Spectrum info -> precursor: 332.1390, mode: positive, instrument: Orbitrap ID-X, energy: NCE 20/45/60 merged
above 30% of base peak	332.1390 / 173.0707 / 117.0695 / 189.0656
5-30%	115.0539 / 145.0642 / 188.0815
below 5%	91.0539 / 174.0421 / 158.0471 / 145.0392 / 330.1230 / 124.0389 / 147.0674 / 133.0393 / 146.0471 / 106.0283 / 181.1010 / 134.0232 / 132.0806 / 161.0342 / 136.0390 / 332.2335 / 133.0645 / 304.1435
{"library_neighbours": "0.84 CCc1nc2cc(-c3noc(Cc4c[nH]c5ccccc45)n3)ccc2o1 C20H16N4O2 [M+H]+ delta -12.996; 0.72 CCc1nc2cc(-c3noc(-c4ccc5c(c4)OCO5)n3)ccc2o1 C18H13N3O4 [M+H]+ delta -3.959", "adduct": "[M+H]+", "formula": "C20H17N3O2", "fragments": "173.0707 C10H9N2O+, 117.0695 C9H9+, 115.0539 C9H7+", "rdbe": "14", "smiles": "CCc1nc2cc(-c3noc(C4(c5ccccc5)CC4)n3)ccc2o1"}
